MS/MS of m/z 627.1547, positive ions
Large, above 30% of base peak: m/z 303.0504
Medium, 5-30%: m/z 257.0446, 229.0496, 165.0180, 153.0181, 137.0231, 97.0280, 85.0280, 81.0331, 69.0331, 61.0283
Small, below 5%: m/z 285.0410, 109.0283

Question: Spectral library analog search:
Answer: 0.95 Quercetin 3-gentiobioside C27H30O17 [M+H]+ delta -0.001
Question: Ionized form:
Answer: [M+H]+
Question: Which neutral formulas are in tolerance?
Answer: C27H30O17 (-1.4 ppm), C29H30ClF3N2O6S (+1.4 ppm), C16H26F4N10O10S (-2.6 ppm); 562 CHNOPSFCl formulas within 5 ppm
Question: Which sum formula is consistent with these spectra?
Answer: C27H30O17
Question: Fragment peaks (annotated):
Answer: 303.0504 C15H11O7+, 153.0181 C7H5O4+, 137.0231 C7H5O3+, 97.0280 C5H5O2+, 85.0280 C4H5O2+
Question: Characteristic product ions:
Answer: 153.0181 = flavonoid A-ring RDA ion (1,3A+)
Question: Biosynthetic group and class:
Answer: Shikimates and Phenylpropanoids / Flavonoids / Flavonols
Question: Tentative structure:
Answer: O=c1c(OC2OC(CO)C(O)C(O)C2OC2OC(CO)C(O)C(O)C2O)c(-c2ccc(O)c(O)c2)oc2cc(O)cc(O)c12
Question: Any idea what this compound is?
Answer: Baimaside
Question: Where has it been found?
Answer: Equisetum arvense, Warburgia stuhlmannii, Thevetia peruviana, Ranunculus peltatus and others
Question: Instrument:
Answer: Orbitrap ID-X
Question: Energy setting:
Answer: 60% (normalized)
